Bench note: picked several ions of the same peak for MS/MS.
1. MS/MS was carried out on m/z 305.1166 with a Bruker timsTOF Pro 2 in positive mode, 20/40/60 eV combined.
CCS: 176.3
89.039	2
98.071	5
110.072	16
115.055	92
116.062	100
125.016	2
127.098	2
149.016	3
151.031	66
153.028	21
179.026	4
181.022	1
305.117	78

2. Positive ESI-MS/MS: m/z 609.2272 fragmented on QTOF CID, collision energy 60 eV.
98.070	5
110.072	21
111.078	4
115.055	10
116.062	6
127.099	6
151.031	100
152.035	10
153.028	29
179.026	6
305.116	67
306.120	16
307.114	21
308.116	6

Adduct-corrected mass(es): 304.1093 from 305.1166 as [M+H]+; 304.1100 from 609.2272 as [2M+H]+.
FORMULA: C15H17ClN4O
FRAGMENTS: from the [2M+H]+ precursor, 305.116 C15H18ClN4O+; 151.031 C9H8Cl+; 116.062 C9H8+; 115.055 C9H7+; 110.072 C5H8N3+
SMILES: c1cc(Cl)ccc1C1(C(=O)NCc2nnc(C)n2C)CC1
